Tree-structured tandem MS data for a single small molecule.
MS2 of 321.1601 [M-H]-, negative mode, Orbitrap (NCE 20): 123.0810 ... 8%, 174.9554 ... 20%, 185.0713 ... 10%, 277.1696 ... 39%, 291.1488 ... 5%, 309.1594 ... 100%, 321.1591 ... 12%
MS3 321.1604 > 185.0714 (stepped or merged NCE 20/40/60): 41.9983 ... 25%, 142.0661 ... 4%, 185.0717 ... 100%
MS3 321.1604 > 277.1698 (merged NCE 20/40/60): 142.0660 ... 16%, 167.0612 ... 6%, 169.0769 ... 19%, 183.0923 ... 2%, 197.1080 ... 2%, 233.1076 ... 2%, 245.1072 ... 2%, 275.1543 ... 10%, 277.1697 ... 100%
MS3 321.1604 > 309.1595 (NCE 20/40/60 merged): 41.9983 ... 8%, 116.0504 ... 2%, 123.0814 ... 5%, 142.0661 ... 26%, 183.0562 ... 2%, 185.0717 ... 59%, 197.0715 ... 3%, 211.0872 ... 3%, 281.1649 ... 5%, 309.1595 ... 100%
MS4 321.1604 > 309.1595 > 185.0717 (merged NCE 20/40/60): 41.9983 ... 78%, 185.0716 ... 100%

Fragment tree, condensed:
C20H21N2O2- -(CO2)-> C19H21N2-
C20H21N2O2- -(C)-> C19H21N2O2-
Best-fit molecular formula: C20H22N2O2
Top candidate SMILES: c1ccc2c(c1)c1c3n2C(C(=O)O)=CC2(CC)CCCN(CC1)C32
So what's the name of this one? Apovincaminic acid
